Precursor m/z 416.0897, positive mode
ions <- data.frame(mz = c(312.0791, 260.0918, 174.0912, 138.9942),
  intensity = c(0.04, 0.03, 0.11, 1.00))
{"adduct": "[M+H]+", "candidate_formulas": "C21H18ClNO6 (+0.4 ppm), C13H21ClF2N5O2PS (+3.4 ppm), C16H19Cl2F4N3O (-4.1 ppm), C27H13NO4 (-4.9 ppm); 115 CHNOPSFCl formulas within 5 ppm", "formula": "C21H18ClNO6", "fragments": "312.0791 C18H15ClNO2+; 174.0912 C11H12NO+; 138.9942 C7H4ClO+", "smiles": "O=C(O)COC(=O)Cc1c(C)n(C(=O)c2ccc(Cl)cc2)c2ccc(OC)cc12", "name": "acemetacin", "instrument": "Orbitrap ID-X", "collision_energy": "20% (normalized)"}
